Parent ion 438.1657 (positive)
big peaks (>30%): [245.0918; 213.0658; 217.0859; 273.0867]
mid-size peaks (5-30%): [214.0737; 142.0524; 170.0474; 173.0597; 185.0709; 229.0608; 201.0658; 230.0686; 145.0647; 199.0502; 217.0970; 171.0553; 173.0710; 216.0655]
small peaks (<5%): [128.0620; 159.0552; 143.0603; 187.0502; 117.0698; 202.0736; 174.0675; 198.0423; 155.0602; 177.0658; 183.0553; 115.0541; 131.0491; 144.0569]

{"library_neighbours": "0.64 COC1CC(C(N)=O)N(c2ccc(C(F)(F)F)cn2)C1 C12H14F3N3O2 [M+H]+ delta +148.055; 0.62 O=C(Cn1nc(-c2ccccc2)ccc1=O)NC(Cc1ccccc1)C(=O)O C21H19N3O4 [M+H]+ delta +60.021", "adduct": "[M+H]+", "formula": "C23H23N3O6", "smiles": "COc1ccc(-c2ccc(=O)n(CC(=O)NC(Cc3ccccc3)C(=O)O)n2)cc1OC", "instrument": "Orbitrap ID-X, MSn scans merged into one pseudo-MS2", "collision_energy": "merged NCE 15/20/40/60"}
